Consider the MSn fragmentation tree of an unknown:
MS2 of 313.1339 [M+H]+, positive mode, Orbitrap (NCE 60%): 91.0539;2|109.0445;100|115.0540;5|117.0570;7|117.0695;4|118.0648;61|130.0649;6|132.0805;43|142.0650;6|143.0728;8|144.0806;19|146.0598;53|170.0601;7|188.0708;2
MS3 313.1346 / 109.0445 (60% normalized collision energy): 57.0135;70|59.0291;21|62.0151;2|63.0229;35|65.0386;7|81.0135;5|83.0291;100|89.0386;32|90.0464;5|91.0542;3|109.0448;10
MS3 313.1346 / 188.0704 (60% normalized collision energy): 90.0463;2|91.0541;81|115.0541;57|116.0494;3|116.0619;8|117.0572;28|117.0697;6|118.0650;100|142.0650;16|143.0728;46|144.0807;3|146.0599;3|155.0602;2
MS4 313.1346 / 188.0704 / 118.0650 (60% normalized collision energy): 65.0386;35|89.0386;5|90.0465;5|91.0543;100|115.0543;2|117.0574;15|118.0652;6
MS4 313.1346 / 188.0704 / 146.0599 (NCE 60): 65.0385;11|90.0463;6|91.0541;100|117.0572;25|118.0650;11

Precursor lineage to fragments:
C18H18FN2O2+, minus C11H12N2O2 gives C7H6F+
C18H18FN2O2+, minus C7H8FN gives C11H10NO2+, minus C3H2O2 gives C8H8N+
C18H18FN2O2+, minus C7H8FN gives C11H10NO2+, minus C2H2O gives C9H8NO+
Formula: C18H17FN2O2. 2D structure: O=C(O)C(Cc1c[nH]c2ccccc12)NCc1ccccc1F. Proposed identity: N-(2-fluorobenzyl)tryptophan.
